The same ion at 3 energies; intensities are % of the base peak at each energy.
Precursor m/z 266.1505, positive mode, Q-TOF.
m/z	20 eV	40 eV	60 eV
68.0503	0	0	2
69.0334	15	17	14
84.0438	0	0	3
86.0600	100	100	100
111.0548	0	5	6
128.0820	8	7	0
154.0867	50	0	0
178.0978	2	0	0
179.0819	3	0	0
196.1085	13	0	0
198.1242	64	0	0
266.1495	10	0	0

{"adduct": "[M+H]+", "formula": "C13H19N3O3", "smiles": "CC(C)c1nc(C2COCCN2C(=O)C2CC2)no1"}
